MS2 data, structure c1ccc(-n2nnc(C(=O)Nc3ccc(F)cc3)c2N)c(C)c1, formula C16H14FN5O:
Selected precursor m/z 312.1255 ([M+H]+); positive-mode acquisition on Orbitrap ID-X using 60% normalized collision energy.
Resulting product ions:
145.0760 100
118.0650 78
150.0349 74
132.0681 56
122.0400 41 C7H5FN+
91.0541 40 C7H7+
120.0807 34
146.0600 23
